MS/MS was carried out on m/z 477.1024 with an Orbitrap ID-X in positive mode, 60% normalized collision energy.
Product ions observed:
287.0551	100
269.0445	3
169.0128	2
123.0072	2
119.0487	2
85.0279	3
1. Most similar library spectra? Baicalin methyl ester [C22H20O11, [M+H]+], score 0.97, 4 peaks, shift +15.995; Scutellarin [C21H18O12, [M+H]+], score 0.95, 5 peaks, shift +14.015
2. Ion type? [M+H]+
3. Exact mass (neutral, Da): 476.0955
4. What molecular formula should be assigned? C22H20O12
5. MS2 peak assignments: 287.0551 C15H11O6+
6. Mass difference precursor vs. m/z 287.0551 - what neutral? C7H10O6
7. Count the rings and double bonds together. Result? 13
8. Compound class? Phenylpropanoids and polyketides > Flavonoids
9. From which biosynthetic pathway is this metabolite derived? Shikimates and Phenylpropanoids / Flavonoids / Flavones
10. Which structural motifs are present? ester; phenol; alcohol; methoxy; glycoside; benzene ring
11. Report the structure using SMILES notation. COC(=O)C1OC(Oc2cc3oc(-c4ccc(O)cc4)cc(=O)c3c(O)c2O)C(O)C(O)C1O
12. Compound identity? Scutellarin methylester
13. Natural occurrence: Scoparia dulcis
